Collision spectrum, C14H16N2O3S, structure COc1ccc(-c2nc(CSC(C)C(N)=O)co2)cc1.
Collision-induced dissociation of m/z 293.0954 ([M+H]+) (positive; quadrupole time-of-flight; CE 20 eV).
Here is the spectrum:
**above 30% of base peak** 188.071 [C11H10NO2+]; 248.075 [C13H14NO2S+]
**5-30%** 133.065; 160.076 [C10H10NO+]; 220.043 [C11H10NO2S+]; 276.069 [C14H14NO3S+]; 293.096 [C14H17N2O3S+]
**below 5%** 160.043; 250.074
CCS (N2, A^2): 164.9
